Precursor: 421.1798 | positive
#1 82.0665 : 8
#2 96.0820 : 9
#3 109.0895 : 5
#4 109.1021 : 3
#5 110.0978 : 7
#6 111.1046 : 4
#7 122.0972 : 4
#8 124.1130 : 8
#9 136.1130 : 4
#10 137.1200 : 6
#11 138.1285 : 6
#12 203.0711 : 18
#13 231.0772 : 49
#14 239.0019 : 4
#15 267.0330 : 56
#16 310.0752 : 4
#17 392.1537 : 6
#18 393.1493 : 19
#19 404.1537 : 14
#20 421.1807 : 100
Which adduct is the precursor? [M+H]+. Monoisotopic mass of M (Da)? 420.1719. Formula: C21H28N2O5S. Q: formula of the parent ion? C21H29N2O5S+. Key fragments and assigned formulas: 393.1493 C19H25N2O5S+; 267.0330 C12H11O5S+; 203.0711 C12H11O3+. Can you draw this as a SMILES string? CCOC(=O)c1oc2ccc(S(=O)(=O)N3CCC4(CCNCC4)CC3)cc2c1C. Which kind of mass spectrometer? Bruker timsTOF Pro 2. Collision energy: 40 eV. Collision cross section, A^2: 221.9.
